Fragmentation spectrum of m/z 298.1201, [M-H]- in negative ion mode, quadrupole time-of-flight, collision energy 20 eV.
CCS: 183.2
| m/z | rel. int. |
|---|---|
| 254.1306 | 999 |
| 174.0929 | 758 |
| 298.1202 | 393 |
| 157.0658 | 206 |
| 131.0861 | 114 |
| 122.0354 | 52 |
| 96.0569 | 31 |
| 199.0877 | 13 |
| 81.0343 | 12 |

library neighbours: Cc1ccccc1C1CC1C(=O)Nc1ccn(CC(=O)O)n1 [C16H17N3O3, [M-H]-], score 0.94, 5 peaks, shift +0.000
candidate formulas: C16H17N3O3 (+1.3 ppm), C16H20ClF2N (+7.2 ppm), C13H21N3O3S (-10.0 ppm); 32 CHNOPSFCl formulas within 10 ppm
formula: C16H17N3O3
precursor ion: C16H16N3O3-
smiles: Cc1ccccc1C1(C(=O)Nc2ccn(CC(=O)O)n2)CC1
